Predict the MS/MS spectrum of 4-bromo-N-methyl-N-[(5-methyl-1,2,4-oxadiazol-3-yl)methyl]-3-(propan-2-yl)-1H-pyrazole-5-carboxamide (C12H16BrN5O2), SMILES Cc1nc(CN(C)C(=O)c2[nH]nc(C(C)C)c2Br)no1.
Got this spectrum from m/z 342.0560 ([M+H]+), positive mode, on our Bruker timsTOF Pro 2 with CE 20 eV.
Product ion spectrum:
128.082/8 "C5H10N3O+";214.982/100 "C7H8BrN2O+";232.993/2;258.024/20 "C9H13BrN3O+";269.003/2;300.046/7 "C10H15BrN5O+";342.056/17 "C12H17BrN5O2+"
CCS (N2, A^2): 168.2
